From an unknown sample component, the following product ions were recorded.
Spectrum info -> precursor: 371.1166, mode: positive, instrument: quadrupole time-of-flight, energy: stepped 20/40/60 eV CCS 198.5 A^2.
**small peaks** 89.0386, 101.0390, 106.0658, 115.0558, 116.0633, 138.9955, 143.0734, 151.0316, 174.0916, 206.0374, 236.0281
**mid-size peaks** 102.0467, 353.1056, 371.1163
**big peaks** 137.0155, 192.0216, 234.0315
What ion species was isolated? [M+H]+. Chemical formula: C20H19ClN2O3. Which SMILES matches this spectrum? COCc1ccc(NC(=O)CCc2ncc(-c3ccc(Cl)cc3)o2)cc1.
